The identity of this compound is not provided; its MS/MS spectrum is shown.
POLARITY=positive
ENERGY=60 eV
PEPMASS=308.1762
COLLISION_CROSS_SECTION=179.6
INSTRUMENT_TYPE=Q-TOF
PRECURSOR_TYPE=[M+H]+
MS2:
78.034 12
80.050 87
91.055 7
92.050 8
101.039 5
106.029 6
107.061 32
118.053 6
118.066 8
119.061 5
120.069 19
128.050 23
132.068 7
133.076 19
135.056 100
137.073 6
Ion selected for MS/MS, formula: C19H22N3O+
Peak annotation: 135.056 C7H7N2O+, 128.050 C9H6N+, 120.069 C7H8N2+, 107.061 C6H7N2+, 80.050 C5H6N+
Formula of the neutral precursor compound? C19H21N3O
Calc. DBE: 11
Structure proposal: CN(CC1CC1)c1ccc(C(=O)N2CCc3ccccc32)cn1
